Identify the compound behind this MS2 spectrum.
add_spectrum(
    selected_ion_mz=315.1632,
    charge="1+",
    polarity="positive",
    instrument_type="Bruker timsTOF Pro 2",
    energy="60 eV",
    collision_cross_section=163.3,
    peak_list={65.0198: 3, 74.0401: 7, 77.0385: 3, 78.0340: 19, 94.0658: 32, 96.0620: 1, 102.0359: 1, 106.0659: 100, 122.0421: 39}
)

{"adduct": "[M+H]+", "fragments": "122.0421 C4H6F2NO+, 106.0659 C4H9FNO+, 78.0340 C5H4N+, 74.0401 C3H5FN+", "formula": "C14H20F2N4O2", "groups": "amide; urea; pyridine", "smiles": "CN(CCc1ccccn1)C(=O)CNC(=O)N(C)CC(F)F"}
